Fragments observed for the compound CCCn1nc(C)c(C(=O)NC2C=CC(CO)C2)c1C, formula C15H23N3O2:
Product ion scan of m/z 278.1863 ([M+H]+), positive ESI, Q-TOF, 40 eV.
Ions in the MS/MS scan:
+++ (> 30 %): 97.0766 [C5H9N2+]; 123.0558 [C6H7N2O+]; 140.0822 [C6H10N3O+]; 165.1028 [C9H13N2O+] | ++ (5–30 %): 77.0392 [C6H5+]; 79.0548 [C6H7+]; 139.1235 [C8H15N2+]; 182.1294 [C9H16N3O+] | + (≤ 5 %): 95.0613 [C5H7N2+]; 122.0482 [C6H6N2O+]; 139.0742; 236.1399 [C12H18N3O2+]; 278.1871 [C15H24N3O2+]
